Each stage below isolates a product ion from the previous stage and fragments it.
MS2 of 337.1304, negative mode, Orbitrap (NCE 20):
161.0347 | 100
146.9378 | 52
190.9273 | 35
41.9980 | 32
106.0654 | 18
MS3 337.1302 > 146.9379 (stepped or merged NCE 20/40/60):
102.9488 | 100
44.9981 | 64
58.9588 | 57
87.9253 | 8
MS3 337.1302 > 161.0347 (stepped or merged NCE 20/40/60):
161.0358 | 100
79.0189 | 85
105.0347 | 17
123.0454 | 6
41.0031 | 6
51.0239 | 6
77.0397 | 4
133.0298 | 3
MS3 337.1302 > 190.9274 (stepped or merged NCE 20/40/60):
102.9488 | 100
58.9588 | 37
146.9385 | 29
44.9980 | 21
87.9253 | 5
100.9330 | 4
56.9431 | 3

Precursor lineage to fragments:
C18H17N4O3- -(C10H12N2O)-> C8H5N2O2-
ADDUCT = [M-H]-
FORMULA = C18H18N4O3
SMILES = c1(C)cccc(NC(=O)NCCn2nc(-c3ccco3)ccc2=O)c1
